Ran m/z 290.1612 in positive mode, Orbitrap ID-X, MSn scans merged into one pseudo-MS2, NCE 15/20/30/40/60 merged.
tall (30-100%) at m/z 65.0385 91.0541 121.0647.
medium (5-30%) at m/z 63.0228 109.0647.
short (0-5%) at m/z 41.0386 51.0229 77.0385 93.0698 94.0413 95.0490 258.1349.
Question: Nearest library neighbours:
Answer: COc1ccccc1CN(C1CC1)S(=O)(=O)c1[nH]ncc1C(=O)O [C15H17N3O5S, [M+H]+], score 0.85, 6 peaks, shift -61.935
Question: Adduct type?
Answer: [M+H]+
Question: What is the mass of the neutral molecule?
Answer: 289.1539
Question: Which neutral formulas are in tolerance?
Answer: C14H19N5O2 (+0.2 ppm), C14H27NOS2 (+1.8 ppm), C11H23ClF3N3 (+2.3 ppm), C9H20ClN9 (+3.1 ppm), C9H19F4N5O (+4.7 ppm); 8 CHNOPSFCl formulas within 5 ppm
Question: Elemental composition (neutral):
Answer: C14H19N5O2
Question: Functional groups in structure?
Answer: methoxy, urea, benzene ring
Question: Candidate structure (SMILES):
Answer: COc1ccccc1Cn1cc(CNC(=O)N(C)C)nn1
